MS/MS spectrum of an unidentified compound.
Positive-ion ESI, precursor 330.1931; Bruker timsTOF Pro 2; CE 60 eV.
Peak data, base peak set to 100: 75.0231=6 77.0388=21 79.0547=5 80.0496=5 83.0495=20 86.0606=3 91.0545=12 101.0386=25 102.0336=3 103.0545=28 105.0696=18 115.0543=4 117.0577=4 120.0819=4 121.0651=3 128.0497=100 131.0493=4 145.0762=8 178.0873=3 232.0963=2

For [M+H]+ the neutral molecule weighs 330.1931 - 1.0073 = 329.1858.
26 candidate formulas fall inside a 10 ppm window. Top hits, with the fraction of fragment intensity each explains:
C14H24FN5O3 -1.5 ppm, 47%
C17H23N5O2 +2.0 ppm, 100%
C12H21F2N9 -9.0 ppm, 51%
C15H22F3N5 +9.4 ppm, 51%
Best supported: C17H23N5O2, mass error +2.0 ppm, RDBE 9.
My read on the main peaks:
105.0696 C8H9+, loss of C9H15N5O2
103.0545 C8H7+, loss of C9H17N5O2
101.0386 C8H5+, loss of C9H19N5O2
83.0495 C5H7O+, loss of C12H17N5O
77.0388 C6H5+, loss of C11H19N5O2; phenyl
Give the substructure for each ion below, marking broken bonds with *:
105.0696 *C(*)Cc1ccccc1
103.0545 *C(*)Cc1ccccc1
101.0386 *C(*)Cc1ccccc1
83.0495 *CC1CCOC1
Conclusion: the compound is CCN(CC1CCOC1)C(=O)C(Cc1ccccc1)n1cnnn1, formula C17H23N5O2.
